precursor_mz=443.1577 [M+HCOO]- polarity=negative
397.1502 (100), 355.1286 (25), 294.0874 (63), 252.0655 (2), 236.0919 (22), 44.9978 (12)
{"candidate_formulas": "C11H24F2N10S2 (0.0 ppm), C19H28FN2O2PS (+0.5 ppm), C20H22N4O5 (+1.2 ppm), C18H33ClFO2PS (-4.1 ppm), C15H22F4N4O4 (+4.5 ppm); 60 CHNOPSFCl formulas within 5 ppm", "formula": "C20H22N4O5", "fragments": "397.1502 C20H21N4O5-; 294.0874 C16H12N3O3-; 236.0919 C12H14NO4-; 44.9978 CHO2-", "class": "Phenylpropanoids and polyketides / Depsides and depsidones", "smiles": "CN(C)C(=O)COC(=O)Cc1ccc(OC(=O)c2ccc(N=C(N)N)cc2)cc1", "name": "Camostat Mesilate", "instrument": "Orbitrap ID-X", "collision_energy": "NCE 20"}
